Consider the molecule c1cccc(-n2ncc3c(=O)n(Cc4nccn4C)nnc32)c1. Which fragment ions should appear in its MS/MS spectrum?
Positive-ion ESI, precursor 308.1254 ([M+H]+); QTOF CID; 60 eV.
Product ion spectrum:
* 77.0392|62
* 89.0390|57
* 95.0607|100
* 115.0545|21
* 116.0497|92
* 142.0535|29
* 143.0606|20
* 171.0565|34
Collision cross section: 234.1
